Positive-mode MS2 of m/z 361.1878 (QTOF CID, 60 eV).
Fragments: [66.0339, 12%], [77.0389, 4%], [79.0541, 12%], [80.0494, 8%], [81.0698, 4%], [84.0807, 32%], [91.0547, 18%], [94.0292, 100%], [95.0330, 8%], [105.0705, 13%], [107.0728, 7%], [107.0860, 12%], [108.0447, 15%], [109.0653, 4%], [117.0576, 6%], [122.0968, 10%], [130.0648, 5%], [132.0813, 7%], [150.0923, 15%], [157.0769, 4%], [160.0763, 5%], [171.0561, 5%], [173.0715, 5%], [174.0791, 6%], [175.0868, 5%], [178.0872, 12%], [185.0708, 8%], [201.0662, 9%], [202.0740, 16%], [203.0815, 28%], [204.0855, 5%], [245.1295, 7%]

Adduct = [M+H]+
Neutral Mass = 360.1798
Precursor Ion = C18H25N4O4+
Fragments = 203.0815 C11H11N2O2+; 202.0740 C11H10N2O2+; 150.0923 C9H12NO+; 108.0447 C6H6NO+; 94.0292 C5H4NO+
Formula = C18H24N4O4
Rdbe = 9
Groups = amide; phenol; alcohol; pyridine; pyrrolidine
Smiles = CCc1nnc(C2CC(O)CN2C(=O)c2cc(O)nc(CC(C)C)c2)o1
